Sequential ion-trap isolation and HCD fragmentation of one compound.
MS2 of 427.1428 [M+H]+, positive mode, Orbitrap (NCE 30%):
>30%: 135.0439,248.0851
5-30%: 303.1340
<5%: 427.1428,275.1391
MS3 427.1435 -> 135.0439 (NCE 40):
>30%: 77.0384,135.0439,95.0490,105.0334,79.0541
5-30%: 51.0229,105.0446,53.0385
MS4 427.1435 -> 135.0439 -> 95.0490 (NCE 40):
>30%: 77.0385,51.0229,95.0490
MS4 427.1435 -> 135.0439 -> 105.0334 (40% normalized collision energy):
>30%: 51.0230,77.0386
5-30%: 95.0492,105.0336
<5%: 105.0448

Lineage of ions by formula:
C21H23N4O4S+ -(C13H16N4O2S)-> C8H7O2+ -(C2O)-> C6H7O+
C21H23N4O4S+ -(C13H16N4O2S)-> C8H7O2+ -(CH2O)-> C7H5O+
1. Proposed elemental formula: C21H22N4O4S
2. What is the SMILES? O=C(CN1CCC(c2nc(-c3cccs3)no2)CC1)NCc1ccc2c(c1)OCO2
